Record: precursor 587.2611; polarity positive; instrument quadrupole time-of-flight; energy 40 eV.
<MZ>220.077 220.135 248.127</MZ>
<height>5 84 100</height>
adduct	[2M+H]+
formula	C15H19NO5
fragments	248.127 C14H18NO3+; 220.135 C13H18NO2+
smiles	COc1cccc(OCC(=O)N2CCCC2(C)C(=O)O)c1
